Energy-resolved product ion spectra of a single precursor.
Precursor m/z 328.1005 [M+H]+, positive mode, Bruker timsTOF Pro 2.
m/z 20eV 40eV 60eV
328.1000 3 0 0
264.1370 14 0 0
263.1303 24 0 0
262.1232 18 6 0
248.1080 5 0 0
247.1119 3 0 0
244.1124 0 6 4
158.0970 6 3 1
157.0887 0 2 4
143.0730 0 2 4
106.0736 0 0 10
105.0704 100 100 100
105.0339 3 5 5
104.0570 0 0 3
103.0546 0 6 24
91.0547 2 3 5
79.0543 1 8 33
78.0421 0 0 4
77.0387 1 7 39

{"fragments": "105.0704 C8H9+; 103.0546 C8H7+; 79.0543 C6H7+; 77.0387 C6H5+", "formula": "C18H17NO3S", "smiles": "Cc1cccc(CS(=O)(=O)Cc2cc(-c3ccccc3)on2)c1", "name": "3-{[(3-methylphenyl)methanesulfonyl]methyl}-5-phenyl-1,2-oxazole"}
